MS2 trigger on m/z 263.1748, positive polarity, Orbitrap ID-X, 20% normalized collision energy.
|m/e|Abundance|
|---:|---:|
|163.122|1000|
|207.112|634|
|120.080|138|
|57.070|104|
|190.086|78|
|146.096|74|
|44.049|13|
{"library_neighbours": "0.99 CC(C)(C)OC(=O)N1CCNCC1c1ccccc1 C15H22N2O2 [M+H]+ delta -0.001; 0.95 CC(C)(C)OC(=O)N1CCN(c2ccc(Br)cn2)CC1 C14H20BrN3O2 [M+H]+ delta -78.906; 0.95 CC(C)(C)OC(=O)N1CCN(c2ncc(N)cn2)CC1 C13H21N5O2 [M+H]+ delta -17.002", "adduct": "[M+H]+", "candidate_formulas": "C10H23ClN6 (+1.0 ppm), C15H22N2O2 (-2.3 ppm), C8H19FN8O (+3.6 ppm), C8H22N8S (-4.9 ppm)", "formula": "C15H22N2O2", "fragments": "207.112 C11H15N2O2+; 190.086 C11H12NO2+; 163.122 C10H15N2+; 146.096 C10H12N+; 120.080 C8H10N+; 57.070 C4H9+", "neutral_losses": "C4H8 (butene) to 207.112, C5H8O2 (a Boc group, as isobutene + CO2) to 163.122", "groups": "secondary amine, carbamate, benzene ring, piperazine", "smiles": "CC(C)(C)OC(=O)N1CCNC(c2ccccc2)C1"}
